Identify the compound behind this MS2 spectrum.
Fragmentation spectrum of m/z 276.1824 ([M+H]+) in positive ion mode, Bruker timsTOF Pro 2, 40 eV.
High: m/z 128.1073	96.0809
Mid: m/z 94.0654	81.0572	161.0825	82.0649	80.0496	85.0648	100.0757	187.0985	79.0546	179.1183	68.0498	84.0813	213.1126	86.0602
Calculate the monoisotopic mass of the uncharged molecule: 275.1746
Determine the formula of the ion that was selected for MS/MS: C14H22N5O+
Fragmentation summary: 128.1073 C7H14NO+, 96.0809 C6H10N+, 94.0654 C6H8N+
What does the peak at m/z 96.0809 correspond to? C6H10N+
Neutral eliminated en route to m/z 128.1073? C7H8N4
What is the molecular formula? C14H21N5O
Ring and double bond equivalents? 7
Which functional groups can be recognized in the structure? methoxy, tertiary amine, aniline nitrogen, nitrile, pyrrolidine, pyrimidine
Q: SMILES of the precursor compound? COC1CC(CN(C)c2nc(C)cc(C#N)n2)N(C)C1
